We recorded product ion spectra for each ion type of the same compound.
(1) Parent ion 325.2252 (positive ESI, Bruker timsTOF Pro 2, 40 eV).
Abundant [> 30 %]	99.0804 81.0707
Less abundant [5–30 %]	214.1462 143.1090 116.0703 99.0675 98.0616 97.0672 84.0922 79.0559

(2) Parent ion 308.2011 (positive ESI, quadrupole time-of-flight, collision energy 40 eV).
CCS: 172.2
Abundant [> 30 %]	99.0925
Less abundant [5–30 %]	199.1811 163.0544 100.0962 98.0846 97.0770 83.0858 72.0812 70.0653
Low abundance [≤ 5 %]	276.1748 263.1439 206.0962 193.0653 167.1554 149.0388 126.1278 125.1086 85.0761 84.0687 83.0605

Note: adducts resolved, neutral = 307.1914 from 325.2252 as [M+NH4]+, 307.1938 from 308.2011 as [M+H]+.
Formula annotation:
C13H29N3O3S
Q: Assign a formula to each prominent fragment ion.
from the [M+NH4]+ precursor, 99.0804 C6H11O+; 98.0616 C5H8NO+; 84.0922 C6H12+; 81.0707 C6H9+
Any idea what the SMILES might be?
COCC(CN1CCN(S(=O)(=O)N(C)C)CC1)C(C)C
